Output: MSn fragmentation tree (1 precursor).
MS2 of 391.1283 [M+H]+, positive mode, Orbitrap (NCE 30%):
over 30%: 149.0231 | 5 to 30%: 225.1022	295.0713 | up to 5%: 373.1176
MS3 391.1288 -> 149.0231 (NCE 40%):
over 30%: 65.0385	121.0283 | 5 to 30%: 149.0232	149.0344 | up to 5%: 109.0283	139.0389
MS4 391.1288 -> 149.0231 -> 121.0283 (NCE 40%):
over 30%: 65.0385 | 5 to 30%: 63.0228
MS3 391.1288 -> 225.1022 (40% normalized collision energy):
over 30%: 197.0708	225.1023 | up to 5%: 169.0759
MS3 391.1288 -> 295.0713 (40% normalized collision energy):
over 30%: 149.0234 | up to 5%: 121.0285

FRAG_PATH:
C22H19N2O5+ -(C14H14N2O2)-> C8H5O3+ -(CO)-> C7H5O2+
C22H19N2O5+ -(C8H6O4)-> C14H13N2O+
C22H19N2O5+ -(C6H8O)-> C16H11N2O4+
Question: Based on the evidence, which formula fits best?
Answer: C22H18N2O5
Question: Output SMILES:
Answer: O=C(Nc1ccc2c(c1)N(C(=O)c1ccco1)CCC2)c1ccc2c(c1)OCO2
